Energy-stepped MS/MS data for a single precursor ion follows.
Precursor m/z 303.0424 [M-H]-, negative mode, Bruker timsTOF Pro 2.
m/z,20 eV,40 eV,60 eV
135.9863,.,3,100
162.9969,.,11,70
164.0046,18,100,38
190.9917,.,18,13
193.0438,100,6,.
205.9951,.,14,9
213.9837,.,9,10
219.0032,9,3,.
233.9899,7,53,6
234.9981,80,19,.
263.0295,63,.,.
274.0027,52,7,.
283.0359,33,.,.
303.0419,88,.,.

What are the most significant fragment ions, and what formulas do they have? 283.0359 C12H9F2N2O2S-; 274.0027 C10H5F3N2O2S-; 263.0295 C12H8FN2O2S-; 234.9981 C10H4FN2O2S-; 233.9899 C10H3FN2O2S-; 193.0438 C9H9N2OS-; 190.9917 C8H3N2O2S-; 164.0046 C7H4N2OS-
Formula: C12H11F3N2O2S
Propose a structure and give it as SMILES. CCOc1ccc2nc(NC(=O)CC(F)(F)F)sc2c1
